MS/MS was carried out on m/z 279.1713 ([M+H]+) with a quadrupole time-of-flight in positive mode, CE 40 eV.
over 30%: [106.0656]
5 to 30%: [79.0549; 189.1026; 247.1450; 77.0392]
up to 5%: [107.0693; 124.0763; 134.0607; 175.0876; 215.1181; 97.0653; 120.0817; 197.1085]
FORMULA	C15H22N2O3
SMILES	CCc1ccnc(C(=O)N2CC(OC)CC2COC)c1
NAME	4-ethyl-2-[(2S,4R)-4-methoxy-2-(methoxymethyl)pyrrolidine-1-carbonyl]pyridine
